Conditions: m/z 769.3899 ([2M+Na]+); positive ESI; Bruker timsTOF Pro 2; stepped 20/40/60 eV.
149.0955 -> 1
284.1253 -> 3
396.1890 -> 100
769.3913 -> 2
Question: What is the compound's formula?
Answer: C20H27N3O4
Question: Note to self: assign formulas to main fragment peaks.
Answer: 396.1890 C20H27N3NaO4+, 284.1253 C15H19NNaO3+
Question: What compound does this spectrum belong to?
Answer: 2-(4-methoxyphenyl)-2-methyl-1-{2-[5-(propan-2-yl)-1,2,4-oxadiazol-3-yl]morpholin-4-yl}propan-1-one
Question: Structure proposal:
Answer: N1(C(=O)C(C)(C)c2ccc(OC)cc2)CCOC(c2noc(C(C)C)n2)C1
